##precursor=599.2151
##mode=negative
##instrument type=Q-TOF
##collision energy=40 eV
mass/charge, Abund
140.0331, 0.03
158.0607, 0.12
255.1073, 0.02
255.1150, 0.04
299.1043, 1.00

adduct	[2M-H]-
neutral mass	300.1110
precursor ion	C32H31N4O8-
fragments	299.1043 C16H15N2O4-, 255.1150 C15H15N2O2-, 158.0607 C10H8NO-
formula	C16H16N2O4
rdbe	10
groups	carboxylic acid; amide; benzene ring; pyridine
smiles	Cc1c(C(=O)NC2CC(C(=O)O)C2)[nH]c(=O)c2ccccc12
